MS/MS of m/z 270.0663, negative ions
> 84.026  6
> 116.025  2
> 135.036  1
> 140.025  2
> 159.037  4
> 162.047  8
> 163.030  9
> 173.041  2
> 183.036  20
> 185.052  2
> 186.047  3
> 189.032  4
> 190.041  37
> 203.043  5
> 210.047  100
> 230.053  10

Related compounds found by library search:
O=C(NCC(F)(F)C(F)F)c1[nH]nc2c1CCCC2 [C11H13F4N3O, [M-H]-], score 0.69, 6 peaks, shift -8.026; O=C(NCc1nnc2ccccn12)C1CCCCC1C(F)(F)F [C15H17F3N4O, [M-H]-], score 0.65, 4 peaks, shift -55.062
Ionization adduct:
[M-H]-
Give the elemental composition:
C12H9F4N3
Translate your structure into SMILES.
c12ccc(F)cc1c(NC1CC1C(F)(F)F)ncn2
Which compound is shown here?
6-fluoro-N-[(1R,2R)-2-(trifluoromethyl)cyclopropyl]quinazolin-4-amine
Which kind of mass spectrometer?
Bruker timsTOF Pro 2
Which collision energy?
40 eV
CCS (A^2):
161.8
